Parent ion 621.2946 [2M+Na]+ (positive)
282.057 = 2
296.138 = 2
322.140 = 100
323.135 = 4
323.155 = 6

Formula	C18H21NO3
Rdbe	9
Smiles	COc1ccccc1C1(CNC(=O)c2occc2C)CCC1
Name	N-{[1-(2-methoxyphenyl)cyclobutyl]methyl}-3-methylfuran-2-carboxamide
Instrument	Bruker timsTOF Pro 2
Collision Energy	60 eV
Ccs	241.4
